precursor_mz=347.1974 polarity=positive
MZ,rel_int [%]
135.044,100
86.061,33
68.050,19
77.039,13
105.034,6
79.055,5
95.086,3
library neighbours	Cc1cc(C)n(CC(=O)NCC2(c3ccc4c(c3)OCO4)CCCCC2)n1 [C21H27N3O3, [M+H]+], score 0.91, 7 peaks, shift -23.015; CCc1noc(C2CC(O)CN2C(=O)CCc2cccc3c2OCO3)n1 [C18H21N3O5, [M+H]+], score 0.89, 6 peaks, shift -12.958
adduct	[M+H]+
formula	C19H26N2O4
precursor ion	C19H27N2O4+
smiles	O=C(NCC1(c2ccc3c(c2)OCO3)CCCCC1)C1CC(O)CN1
instrument	Bruker timsTOF Pro 2
collision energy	60 eV
ccs	186.1
